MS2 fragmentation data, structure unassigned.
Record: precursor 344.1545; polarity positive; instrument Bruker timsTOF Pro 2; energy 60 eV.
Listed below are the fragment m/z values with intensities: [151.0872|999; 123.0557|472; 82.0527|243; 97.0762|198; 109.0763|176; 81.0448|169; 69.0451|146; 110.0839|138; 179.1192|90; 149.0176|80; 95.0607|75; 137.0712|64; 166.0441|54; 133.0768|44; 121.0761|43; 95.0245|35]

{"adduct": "[M+H]+", "neutral_mass": "343.1467", "precursor_ion": "C17H22N5OS+", "fragments": "151.0872 C8H11N2O+; 123.0557 C6H7N2O+; 109.0763 C6H9N2+; 97.0762 C5H9N2+; 82.0527 C4H6N2+", "formula": "C17H21N5OS", "rdbe": "10", "groups": "thiophene; imidazole; pyrimidine", "smiles": "CCn1ccnc1C1OCCCC1Nc1ncnc2sc(C)cc12"}
